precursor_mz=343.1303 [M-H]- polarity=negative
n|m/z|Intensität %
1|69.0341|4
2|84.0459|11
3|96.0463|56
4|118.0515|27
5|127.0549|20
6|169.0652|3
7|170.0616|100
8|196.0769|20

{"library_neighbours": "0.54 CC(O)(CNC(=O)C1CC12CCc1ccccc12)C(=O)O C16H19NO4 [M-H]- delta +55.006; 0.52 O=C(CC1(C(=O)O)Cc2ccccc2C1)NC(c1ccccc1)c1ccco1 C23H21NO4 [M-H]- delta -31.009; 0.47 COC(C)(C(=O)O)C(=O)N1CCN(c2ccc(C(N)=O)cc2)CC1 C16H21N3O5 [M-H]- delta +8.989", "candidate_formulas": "C18H20N2O5 (+1.0 ppm), C13H23F3N2O3S (-1.7 ppm), C11H23ClF2N6S (+4.1 ppm), C11H20F4N6S (-8.9 ppm), C15H30Cl2O2S (+9.4 ppm); 72 CHNOPSFCl formulas within 10 ppm", "formula": "C18H20N2O5", "fragments": "196.0769 C13H10NO-; 170.0616 C11H8NO-; 127.0549 C10H7-; 118.0515 C4H8NO3-; 96.0463 C5H6NO-", "smiles": "c1cc2ccccc2cc1C(=O)NCCC(=O)NC(COC)C(=O)O", "instrument": "Bruker timsTOF Pro 2", "collision_energy": "40 eV", "ccs": "181.8"}
